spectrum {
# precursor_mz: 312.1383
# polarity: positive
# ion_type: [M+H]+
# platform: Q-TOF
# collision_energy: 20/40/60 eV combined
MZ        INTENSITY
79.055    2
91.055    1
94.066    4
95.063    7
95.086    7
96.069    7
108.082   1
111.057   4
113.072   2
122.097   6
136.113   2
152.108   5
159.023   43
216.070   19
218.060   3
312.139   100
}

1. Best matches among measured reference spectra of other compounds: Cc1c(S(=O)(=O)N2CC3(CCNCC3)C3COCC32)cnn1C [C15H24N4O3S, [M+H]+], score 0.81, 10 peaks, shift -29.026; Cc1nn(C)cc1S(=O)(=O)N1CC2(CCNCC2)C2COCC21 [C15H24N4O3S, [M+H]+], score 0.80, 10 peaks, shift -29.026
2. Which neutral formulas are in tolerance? C22H17NO (0.0 ppm), C12H15F2N7O (+1.3 ppm), C14H21N3O3S (+2.1 ppm); 34 CHNOPSFCl formulas within 10 ppm
3. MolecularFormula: C14H21N3O3S
4. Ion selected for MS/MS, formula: C14H22N3O3S+
5. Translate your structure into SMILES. Cc1c(S(=O)(=O)N2CC3(CCC3)C3COCC32)cnn1C
6. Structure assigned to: 1'-[(1,5-dimethyl-1H-pyrazol-4-yl)sulfonyl]-hexahydrospiro[cyclobutane-1,3'-furo[3,4-b]pyrrole]
